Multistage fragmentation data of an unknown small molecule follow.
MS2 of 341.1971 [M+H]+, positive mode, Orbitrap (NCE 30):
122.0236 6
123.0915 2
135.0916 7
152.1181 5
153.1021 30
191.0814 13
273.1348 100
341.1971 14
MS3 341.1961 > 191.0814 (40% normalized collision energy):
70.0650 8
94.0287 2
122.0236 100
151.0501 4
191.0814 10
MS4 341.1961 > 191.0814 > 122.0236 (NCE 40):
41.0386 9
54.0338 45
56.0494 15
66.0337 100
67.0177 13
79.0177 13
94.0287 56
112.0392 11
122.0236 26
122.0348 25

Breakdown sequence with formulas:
C19H25N4O2+ -(C9H14N2)-> C10H11N2O2+ -(C4H7N)-> C6H4NO2+
{"formula": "C19H24N4O2", "smiles": "Cc1cnn(CC2CN(C(=O)c3ccc(OC4CCCC4)nc3)C2)c1", "name": "2-(cyclopentyloxy)-5-{3-[(4-methyl-1H-pyrazol-1-yl)methyl]azetidine-1-carbonyl}pyridine"}
